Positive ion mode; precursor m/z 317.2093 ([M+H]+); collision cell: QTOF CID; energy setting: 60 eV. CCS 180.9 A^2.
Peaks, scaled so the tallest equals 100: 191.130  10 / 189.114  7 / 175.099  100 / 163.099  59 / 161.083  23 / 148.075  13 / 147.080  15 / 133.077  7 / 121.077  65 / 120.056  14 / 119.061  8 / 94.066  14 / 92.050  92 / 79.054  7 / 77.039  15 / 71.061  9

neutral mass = 316.2012
precursor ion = C16H25N6O+
fragments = 175.099 C9H11N4+; 163.099 C8H11N4+; 161.083 C8H9N4+; 121.077 C7H9N2+; 92.050 C6H6N+
formula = C16H24N6O
rdbe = 8
groups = alcohol; aniline nitrogen; pyridine
smiles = Cc1cccc(NCC2CC(c3nnc(N(C)C)[nH]3)CC2O)n1
